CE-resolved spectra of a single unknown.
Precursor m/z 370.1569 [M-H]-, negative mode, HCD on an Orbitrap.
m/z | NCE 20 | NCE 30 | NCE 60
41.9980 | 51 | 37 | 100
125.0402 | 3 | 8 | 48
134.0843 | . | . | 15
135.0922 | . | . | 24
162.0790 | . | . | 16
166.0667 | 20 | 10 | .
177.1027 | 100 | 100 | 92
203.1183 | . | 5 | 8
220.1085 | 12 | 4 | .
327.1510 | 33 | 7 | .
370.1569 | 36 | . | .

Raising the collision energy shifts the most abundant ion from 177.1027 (C10H13N2O-) to 41.9980 (CNO-).
Label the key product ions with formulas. 327.1510 C19H20FN2O2-, 220.1085 C11H14N3O2-, 177.1027 C10H13N2O-, 162.0790 C9H10N2O-, 135.0922 C8H11N2-, 134.0843 C8H10N2-, 41.9980 CNO-
Which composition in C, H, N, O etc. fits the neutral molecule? C20H22FN3O3
Output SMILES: CC(=O)Nc1c(C)cc(NC(=O)NC2COc3ccc(F)cc3C2)cc1C
